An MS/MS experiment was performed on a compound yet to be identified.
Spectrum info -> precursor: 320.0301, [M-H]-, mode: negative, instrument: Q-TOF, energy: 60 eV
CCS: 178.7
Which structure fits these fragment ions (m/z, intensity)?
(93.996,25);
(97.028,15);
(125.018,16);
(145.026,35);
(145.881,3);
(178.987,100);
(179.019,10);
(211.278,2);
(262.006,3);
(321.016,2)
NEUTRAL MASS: 321.0380
PRECURSOR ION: C13H10ClF3NO3-
FRAGMENTS: 262.006 C13H6ClFNO2-; 179.019 C9H3F2NO-; 178.987 C7H3ClF3-; 145.026 C7H4F3-
FORMULA: C13H11ClF3NO3
RDBE: 7
GROUPS: carboxylic acid, amide, benzene ring, trifluoromethyl, aryl chloride
SMILES: O=C(NC1CC(C(=O)O)C1)c1cc(Cl)cc(C(F)(F)F)c1
NAME: (1s,3s)-3-[3-chloro-5-(trifluoromethyl)benzamido]cyclobutane-1-carboxylic acid
